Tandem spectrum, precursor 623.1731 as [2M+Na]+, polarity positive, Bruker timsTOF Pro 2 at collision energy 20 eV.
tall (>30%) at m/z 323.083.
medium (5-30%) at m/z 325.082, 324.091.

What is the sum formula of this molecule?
C16H16N2O2S
Precursor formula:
C32H32N4NaO4S2+
